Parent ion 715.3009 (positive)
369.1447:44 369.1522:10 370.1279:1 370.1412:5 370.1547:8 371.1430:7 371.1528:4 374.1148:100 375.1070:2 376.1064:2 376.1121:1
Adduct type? [2M+Na]+
Monoisotopic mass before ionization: 346.1562
Formula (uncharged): C15H26N2O5S
What's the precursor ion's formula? C30H52N4NaO10S2+
Instrument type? Bruker timsTOF Pro 2
Collision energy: 20 eV
Collision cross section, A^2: 253.6
